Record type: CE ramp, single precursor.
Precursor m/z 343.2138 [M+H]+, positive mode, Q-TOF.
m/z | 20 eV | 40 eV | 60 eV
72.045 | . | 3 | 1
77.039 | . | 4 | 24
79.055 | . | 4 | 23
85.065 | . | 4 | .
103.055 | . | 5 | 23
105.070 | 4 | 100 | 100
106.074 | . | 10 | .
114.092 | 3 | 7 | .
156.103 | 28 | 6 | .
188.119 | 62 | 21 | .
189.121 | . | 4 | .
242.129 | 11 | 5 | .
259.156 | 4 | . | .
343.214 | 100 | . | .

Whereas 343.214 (C19H27N4O2+) is the most intense fragment under gentle conditions, 105.070 (C8H9+) prevails under harsh ones.
Fragments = 242.129 C14H16N3O+; 188.119 C11H14N3+; 156.103 C8H14NO2+; 105.070 C8H9+; 103.055 C8H7+; 79.055 C6H7+; 77.039 C6H5+
Formula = C19H26N4O2
Smiles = N(C(=O)CCNC(=O)C(C)(C)C)c1ccnn1CCc1ccccc1
Name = 2,2-dimethyl-N-(2-{[1-(2-phenylethyl)-1H-pyrazol-5-yl]carbamoyl}ethyl)propanamide
